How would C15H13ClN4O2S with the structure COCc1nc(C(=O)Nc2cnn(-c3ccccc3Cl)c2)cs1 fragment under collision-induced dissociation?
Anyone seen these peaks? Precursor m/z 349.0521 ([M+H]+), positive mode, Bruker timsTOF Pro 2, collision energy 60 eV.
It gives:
BEGIN PEAKS
96.9987/4 C4H3NS+
98.0069/24 C4H4NS+
111.0002/6 C6H4Cl+
123.0014/2 C5H3N2S+
124.9937/2
126.0019/7 C5H4NOS+
131.0608/2
138.0117/13
142.0535/4
149.9888/2
150.0131/5
156.0123/100 C6H6NO2S+
157.0634/3
165.0222/5 C6H5N4S+
174.0234/4
177.0218/2 C9H6ClN2+
185.0590/2
199.0330/5
220.0271/3 C10H7ClN3O+
228.0331/2
END PEAKS
Collision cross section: 185.1
